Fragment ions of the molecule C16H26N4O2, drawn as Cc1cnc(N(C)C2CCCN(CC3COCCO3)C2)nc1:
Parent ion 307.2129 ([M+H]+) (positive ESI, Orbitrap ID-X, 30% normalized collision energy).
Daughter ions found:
HIGH: 184.133 [C10H18NO2+]. MID: 98.096 [C6H12N+], 137.060 [C8H9O2+], 194.081, 307.213 [C16H27N4O2+]. LOW: 237.124.
